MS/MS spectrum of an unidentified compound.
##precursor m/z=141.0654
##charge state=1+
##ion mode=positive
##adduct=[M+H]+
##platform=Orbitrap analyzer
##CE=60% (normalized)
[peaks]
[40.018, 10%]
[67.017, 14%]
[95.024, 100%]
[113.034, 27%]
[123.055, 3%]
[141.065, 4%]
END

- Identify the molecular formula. C6H8N2O2
- Output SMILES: CCn1ccc(C(=O)O)n1
- Which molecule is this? 1-Ethyl-1H-pyrazole-3-carboxylic acid
